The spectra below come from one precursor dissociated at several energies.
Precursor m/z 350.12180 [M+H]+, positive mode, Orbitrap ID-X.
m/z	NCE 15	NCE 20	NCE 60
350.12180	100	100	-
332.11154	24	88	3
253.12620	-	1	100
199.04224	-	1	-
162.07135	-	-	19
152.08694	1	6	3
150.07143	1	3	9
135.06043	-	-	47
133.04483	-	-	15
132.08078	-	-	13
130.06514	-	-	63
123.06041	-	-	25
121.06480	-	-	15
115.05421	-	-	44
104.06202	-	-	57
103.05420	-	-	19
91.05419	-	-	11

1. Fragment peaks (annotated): 332.11154 C18H19FNO2S+; 162.07135 C10H9FN+; 135.06043 C9H8F+; 133.04483 C9H6F+; 132.08078 C9H10N+; 130.06514 C9H8N+; 123.06041 C8H8F+; 121.06480 C8H9O+
2. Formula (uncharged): C18H20FNO3S
3. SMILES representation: CS(=O)(=O)c1ccc(C(O)CN2CCc3ccc(F)cc3C2)cc1
